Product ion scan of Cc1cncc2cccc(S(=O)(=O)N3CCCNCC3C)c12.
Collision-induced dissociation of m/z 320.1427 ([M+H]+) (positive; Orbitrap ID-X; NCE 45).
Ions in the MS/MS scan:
58.0650 89 C3H8N+
70.0650 47 C4H8N+
72.0806 40 C4H10N+
99.0916 100 C5H11N2+
112.0994 60 C6H12N2+
143.0730 92 C10H9N+
160.0759 38
249.0699 68 C12H13N2O2S+
